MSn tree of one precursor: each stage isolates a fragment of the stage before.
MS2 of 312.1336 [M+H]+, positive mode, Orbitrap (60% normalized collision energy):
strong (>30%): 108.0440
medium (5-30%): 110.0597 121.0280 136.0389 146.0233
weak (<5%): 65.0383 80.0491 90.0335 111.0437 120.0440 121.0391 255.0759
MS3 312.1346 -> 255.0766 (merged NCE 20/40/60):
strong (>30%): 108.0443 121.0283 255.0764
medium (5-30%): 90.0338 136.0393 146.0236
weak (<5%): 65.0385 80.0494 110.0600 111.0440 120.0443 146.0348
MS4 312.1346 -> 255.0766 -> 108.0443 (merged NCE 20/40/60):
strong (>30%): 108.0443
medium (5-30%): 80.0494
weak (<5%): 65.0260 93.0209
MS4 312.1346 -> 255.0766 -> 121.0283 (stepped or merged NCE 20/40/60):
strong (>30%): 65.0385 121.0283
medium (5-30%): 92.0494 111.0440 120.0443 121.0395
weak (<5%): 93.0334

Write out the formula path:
C17H18N3O3+ -(C3H7N)-> C14H11N2O3+ -(C8H5NO2)-> C6H6NO+
C17H18N3O3+ -(C3H7N)-> C14H11N2O3+ -(C7H6N2O)-> C7H5O2+
Question: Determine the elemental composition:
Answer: C17H17N3O3
Question: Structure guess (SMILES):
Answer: Cn1c(C(=O)Nc2ccc(C(=O)NC3CC3)cc2)cccc1=O
